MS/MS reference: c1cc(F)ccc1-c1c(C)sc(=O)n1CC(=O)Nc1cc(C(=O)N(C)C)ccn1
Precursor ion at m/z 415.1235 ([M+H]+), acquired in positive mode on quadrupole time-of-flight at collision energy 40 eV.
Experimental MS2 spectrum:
194.044, 999
222.039, 308
166.098, 106
196.041, 49
167.032, 48
162.072, 35
206.093, 26
224.036, 20
